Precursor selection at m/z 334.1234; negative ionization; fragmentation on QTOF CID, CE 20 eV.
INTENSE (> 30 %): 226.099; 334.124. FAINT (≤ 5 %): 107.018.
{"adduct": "[M-H]-", "formula": "C16H21N3O3S", "groups": "amide, sulfone, benzene ring, pyrazole", "smiles": "Cc1ccccc1CCc1cc(NC(=O)C(C)S(C)(=O)=O)[nH]n1"}
